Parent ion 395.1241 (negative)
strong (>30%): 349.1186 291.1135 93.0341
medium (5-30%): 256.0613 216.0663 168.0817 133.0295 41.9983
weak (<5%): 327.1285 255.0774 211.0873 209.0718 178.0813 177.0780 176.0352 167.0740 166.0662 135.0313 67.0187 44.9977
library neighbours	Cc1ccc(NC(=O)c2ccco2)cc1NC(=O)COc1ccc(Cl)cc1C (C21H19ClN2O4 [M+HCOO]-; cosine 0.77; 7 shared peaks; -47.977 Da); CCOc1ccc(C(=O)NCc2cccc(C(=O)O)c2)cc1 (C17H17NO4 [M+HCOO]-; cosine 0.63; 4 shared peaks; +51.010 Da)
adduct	[M+HCOO]-
formula	C20H18N2O4
diagnostic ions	41.9983 = cyanate
smiles	O=C(COc1ccccc1)Nc1cccc(C(=O)NCc2ccco2)c1
instrument	Orbitrap ID-X, MSn scans merged into one pseudo-MS2
collision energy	NCE 15/20/40/60 merged
